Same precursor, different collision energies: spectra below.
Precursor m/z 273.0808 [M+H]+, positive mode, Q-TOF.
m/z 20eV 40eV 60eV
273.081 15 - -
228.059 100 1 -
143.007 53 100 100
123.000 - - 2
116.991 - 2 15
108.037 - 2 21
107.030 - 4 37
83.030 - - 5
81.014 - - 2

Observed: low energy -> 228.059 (C11H12ClFNO+) base peak; high energy -> 143.007 (C7H5ClF+) base peak.
{"fragments": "228.059 C11H12ClFNO+; 143.007 C7H5ClF+; 108.037 C7H5F+; 107.030 C7H4F+", "formula": "C12H14ClFN2O2", "smiles": "C1CN(Cc2ccc(Cl)c(F)c2)C(C(N)=O)CO1"}
